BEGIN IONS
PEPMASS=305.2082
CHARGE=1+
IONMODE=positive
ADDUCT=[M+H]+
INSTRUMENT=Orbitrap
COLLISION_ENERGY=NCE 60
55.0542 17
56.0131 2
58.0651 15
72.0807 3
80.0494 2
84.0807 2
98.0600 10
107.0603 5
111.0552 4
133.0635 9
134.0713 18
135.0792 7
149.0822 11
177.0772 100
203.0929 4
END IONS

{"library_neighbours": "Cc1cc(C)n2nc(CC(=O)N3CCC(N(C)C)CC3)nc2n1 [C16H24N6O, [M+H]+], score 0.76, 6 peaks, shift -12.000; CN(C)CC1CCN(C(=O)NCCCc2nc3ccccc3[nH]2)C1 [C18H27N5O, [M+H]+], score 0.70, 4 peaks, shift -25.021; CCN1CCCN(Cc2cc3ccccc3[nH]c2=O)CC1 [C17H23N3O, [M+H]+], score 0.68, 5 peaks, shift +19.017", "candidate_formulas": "C15H32N2S2 (+0.8 ppm), C15H24N6O (-0.8 ppm), C20H26F2 (+2.2 ppm), C10H24F4N6 (+3.5 ppm), C14H28N2O5 (+3.6 ppm); 7 CHNOPSFCl formulas within 5 ppm", "formula": "C15H24N6O", "fragments": "177.0772 C8H9N4O+, 134.0713 C7H8N3+, 55.0542 C4H7+", "smiles": "CN1CCN(c2nccc(CNC(=O)N3CCCC3)n2)CC1"}
